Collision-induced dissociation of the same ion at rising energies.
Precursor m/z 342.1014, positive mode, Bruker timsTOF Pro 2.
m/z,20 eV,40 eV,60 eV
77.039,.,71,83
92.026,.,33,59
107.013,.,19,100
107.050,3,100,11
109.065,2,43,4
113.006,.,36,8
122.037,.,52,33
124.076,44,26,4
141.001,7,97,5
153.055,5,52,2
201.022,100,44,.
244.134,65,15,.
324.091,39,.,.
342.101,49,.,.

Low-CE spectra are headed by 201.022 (C8H9O4S+); high-CE spectra are headed by 107.013 (C6H3O2+).
Q: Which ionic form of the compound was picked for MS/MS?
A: [M+H]+
Q: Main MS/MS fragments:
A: 324.091 C15H18NO5S+, 201.022 C8H9O4S+, 141.001 C6H5O2S+, 124.076 C7H10NO+, 122.037 C7H6O2+, 109.065 C7H9O+, 107.050 C7H7O+, 107.013 C6H3O2+
Q: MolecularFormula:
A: C15H19NO6S
Q: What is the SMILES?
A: COc1cccc(OC)c1S(=O)(=O)N1C2CCC1C(C(=O)O)C2
